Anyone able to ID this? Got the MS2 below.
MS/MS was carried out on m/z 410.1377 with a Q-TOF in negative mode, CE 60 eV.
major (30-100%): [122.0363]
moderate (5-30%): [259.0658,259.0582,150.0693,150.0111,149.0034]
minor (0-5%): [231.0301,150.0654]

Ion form [M-H]-; neutral M computed as 410.1377 + 1.0073 = 411.1450.
My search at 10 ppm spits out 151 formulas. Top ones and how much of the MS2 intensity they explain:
C24H20F3NO2 +0.9 ppm, 100%
C19H18FN7O3 -1.3 ppm, 100%
C21H22ClN5O2 -3.0 ppm, 97%
Coverage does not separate C21H22ClN5O2 from C24H20F3NO2; the formula is C21H22ClN5O2 (-3.0 ppm, RDBE 13).
Candidate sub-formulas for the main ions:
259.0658 C14H12ClN2O-, loss of C7H9N3O
150.0654 C7H8N3O-, loss of C14H13ClN2O
150.0111 C8H5ClN-, loss of C13H16N4O2
149.0034 C8H4ClN-, loss of C13H17N4O2
122.0363 C5H4N3O-, loss of C16H17ClN2O
Annotated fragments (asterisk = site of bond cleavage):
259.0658 *C1CCCN(C(=O)c2cc3ccc(Cl)cc3[nH]2)C1
150.0654 *n1ncc(N2CCC2)cc1=O
150.0111 *c1cc2ccc(Cl)cc2[nH]1
149.0034 *c1cc2ccc(Cl)cc2[nH]1
Conclusion: 5-(azetidin-1-yl)-2-[1-(6-chloro-1H-indole-2-carbonyl)piperidin-3-yl]-2,3-dihydropyridazin-3-one, C21H22ClN5O2, c1c(C(=O)N2CCCC(n3ncc(N4CCC4)cc3=O)C2)[nH]c2cc(Cl)ccc12.
Stereochemistry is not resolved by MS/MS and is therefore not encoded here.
